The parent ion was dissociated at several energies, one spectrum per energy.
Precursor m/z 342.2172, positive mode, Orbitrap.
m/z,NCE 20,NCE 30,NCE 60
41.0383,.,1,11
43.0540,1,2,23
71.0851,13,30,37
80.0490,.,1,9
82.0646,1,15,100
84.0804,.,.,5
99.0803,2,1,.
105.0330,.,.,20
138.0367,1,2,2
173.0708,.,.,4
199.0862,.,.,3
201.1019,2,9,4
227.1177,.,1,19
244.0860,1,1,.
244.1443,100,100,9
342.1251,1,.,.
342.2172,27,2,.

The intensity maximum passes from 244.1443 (C14H18N3O+) at low energy to 82.0646 (C5H8N+) at high energy.
ADDUCT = [M+H]+
FRAGMENTS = 244.1443 C14H18N3O+; 227.1177 C14H15N2O+; 105.0330 C7H5O+; 82.0646 C5H8N+; 71.0851 C5H11+; 43.0540 C3H7+; 41.0383 C3H5+
FORMULA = C20H27N3O2
SMILES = CCC(CC)C(=O)N1CCC(Cc2nnc(-c3ccccc3)o2)CC1
